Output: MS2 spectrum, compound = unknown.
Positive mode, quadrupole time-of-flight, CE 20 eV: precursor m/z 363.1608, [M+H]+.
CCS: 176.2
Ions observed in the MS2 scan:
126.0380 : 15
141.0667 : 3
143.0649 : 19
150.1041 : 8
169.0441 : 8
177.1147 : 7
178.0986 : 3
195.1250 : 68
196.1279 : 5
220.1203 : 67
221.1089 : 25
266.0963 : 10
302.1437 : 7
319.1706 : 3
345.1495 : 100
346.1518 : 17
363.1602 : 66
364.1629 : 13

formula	C16H22N6O2S
smiles	Cc1nc(CNC(=O)NC2CCCN(c3ccn(C)n3)C2=O)sc1C
